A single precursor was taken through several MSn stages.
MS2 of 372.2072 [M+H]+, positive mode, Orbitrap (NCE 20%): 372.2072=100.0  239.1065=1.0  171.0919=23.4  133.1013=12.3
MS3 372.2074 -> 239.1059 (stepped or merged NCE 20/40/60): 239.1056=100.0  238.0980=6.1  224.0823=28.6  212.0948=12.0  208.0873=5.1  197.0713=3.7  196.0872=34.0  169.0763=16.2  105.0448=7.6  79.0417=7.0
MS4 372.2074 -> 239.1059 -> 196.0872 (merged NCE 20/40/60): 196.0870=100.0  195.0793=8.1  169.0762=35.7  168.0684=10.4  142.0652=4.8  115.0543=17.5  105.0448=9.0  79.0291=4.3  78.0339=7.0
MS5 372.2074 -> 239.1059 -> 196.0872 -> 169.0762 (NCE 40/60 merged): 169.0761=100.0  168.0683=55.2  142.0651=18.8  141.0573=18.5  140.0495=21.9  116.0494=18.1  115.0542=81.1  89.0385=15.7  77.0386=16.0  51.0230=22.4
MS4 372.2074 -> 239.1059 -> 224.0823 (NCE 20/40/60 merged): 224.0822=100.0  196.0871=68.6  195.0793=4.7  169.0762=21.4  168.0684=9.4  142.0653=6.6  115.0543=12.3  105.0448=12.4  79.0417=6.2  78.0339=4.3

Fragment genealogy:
C24H26N3O+ -(C10H13)-> C14H13N3O+ -(C2H3O)-> C12H10N3+ -(CHN)-> C11H9N2+
C24H26N3O+ -(C10H13)-> C14H13N3O+ -(CH3)-> C13H10N3O+
Formula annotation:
C24H25N3O
What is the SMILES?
COc1ccc(-n2cnc3cc(NCc4ccc(C(C)C)cc4)ccc32)cc1
